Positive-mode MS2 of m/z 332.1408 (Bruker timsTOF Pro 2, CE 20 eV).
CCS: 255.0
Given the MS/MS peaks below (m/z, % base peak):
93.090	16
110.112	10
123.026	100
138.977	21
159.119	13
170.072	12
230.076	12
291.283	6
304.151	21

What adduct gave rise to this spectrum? [M+H]+
Best-matching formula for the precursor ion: C17H19FN3O3+
Formula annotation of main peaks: 123.026 C7H4FO+
Which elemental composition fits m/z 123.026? C7H4FO+
What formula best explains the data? C17H18FN3O3
Annotated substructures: amide; benzene ring; morpholine; aryl fluoride
What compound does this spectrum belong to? (2R,3S)-3-(3-cyclopropyl-1,2,4-oxadiazol-5-yl)-4-(4-fluorobenzoyl)-2-methylmorpholine
Tentative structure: CC1OCCN(C(=O)c2ccc(F)cc2)C1c1nc(C2CC2)no1
